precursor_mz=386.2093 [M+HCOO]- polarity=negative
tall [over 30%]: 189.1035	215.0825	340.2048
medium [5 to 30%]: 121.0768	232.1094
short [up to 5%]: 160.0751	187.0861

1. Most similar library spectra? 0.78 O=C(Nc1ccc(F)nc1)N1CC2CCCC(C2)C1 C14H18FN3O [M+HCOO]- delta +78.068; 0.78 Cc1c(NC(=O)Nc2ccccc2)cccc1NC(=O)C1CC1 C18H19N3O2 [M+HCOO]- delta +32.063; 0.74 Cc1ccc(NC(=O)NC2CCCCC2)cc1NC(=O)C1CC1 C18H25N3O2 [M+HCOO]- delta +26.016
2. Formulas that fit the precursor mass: C20H27N3O2 (+2.3 ppm), C10H25F2N9O2 (+3.4 ppm), C15H27F4N3O (+6.1 ppm), C13H24FN9O (+6.8 ppm); 29 CHNOPSFCl formulas within 10 ppm
3. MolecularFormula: C20H27N3O2
4. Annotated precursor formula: C21H28N3O4-
5. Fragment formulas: 340.2048 C20H26N3O2-; 215.0825 C12H11N2O2-; 189.1035 C11H13N2O-
6. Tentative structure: C1CC1C(=O)Nc1cccc(CNC(=O)NCCC2=CCCCC2)c1
7. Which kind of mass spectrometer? Bruker timsTOF Pro 2
8. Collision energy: 40 eV
9. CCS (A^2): 193.7
